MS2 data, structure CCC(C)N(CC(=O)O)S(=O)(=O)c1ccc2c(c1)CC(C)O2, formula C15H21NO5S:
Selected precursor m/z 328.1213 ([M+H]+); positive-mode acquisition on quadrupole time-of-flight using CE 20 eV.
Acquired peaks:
strong (>30%): 197.0274
medium (5-30%): 86.0966 133.0655 149.0607 244.0647
Collision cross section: 170.2
